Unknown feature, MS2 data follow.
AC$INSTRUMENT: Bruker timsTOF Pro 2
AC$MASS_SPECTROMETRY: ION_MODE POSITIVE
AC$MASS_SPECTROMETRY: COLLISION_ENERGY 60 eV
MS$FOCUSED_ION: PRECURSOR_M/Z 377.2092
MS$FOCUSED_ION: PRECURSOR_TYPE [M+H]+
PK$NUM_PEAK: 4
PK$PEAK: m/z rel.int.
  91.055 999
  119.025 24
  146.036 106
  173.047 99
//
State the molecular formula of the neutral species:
C21H24N6O
Top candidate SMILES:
CC1CCN(C(=O)c2ccc(-n3cncn3)nc2)CCN1Cc1ccccc1
Title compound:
4-benzyl-5-methyl-1-[6-(1H-1,2,4-triazol-1-yl)pyridine-3-carbonyl]-1,4-diazepane
